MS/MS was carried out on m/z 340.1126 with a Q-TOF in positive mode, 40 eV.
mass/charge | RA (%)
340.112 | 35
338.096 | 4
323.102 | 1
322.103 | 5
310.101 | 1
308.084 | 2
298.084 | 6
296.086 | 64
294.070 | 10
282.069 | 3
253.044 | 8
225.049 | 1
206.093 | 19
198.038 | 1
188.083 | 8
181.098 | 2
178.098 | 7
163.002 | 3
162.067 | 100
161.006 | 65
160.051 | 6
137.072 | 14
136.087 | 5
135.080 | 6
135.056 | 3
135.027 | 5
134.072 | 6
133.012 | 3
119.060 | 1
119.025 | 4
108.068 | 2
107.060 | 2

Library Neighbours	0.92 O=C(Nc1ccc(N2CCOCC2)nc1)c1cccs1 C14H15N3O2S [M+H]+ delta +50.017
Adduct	[M+H]+
Formula	C18H17N3O2S
Rdbe	12
Smiles	O=C(Nc1ccc(N2CCOCC2)nc1)c1cc2ccccc2s1
